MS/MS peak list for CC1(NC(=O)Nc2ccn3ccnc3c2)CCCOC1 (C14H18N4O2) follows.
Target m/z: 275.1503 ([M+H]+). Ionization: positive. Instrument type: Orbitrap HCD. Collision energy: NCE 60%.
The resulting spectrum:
Dominant, >30% at m/z 134.0711 [C7H8N3+]	160.0505 [C8H6N3O+].
Intermediate, 5-30% at m/z 111.0551 [C5H7N2O+]	137.0344.
Minor, <5% at m/z 93.0445 [C5H5N2+]	117.0445 [C7H5N2+].
